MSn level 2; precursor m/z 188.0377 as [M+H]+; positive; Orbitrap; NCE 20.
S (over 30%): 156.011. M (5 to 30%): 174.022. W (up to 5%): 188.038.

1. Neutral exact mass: 187.0303
2. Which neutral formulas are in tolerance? C7H9NO3S (+0.6 ppm), C5H3F2N5O (-0.8 ppm), C5H11F2NS2 (+1.7 ppm), C7H7ClFN3 (-4.4 ppm)
3. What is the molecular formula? C7H9NO3S
4. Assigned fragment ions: 174.022 C6H8NO3S+; 156.011 C6H6NO2S+
5. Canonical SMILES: OC(=O)c1sc(COC)nc1C
